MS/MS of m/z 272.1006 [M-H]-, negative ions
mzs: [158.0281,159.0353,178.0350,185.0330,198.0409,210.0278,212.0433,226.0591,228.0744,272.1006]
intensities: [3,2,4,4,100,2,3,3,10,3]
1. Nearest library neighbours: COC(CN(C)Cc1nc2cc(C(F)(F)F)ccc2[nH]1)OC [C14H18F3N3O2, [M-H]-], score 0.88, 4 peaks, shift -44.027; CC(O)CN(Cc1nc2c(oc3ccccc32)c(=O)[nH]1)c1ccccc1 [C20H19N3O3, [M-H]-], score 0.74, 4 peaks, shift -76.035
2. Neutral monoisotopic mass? 273.1089
3. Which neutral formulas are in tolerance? C12H14F3N3O (-3.7 ppm), C8H20ClN3O5 (-4.7 ppm), C9H15F4N3O2 (-7.9 ppm); 23 CHNOPSFCl formulas within 10 ppm
4. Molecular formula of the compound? C12H14F3N3O
5. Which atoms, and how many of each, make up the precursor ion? C12H13F3N3O-
6. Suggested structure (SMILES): CN(CCO)Cc1nc2cc(C(F)(F)F)ccc2[nH]1
7. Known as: 2-[methyl({[5-(trifluoromethyl)-1H-1,3-benzodiazol-2-yl]methyl})amino]ethan-1-ol
8. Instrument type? Bruker timsTOF Pro 2
9. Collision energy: 40 eV
10. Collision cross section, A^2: 167.3
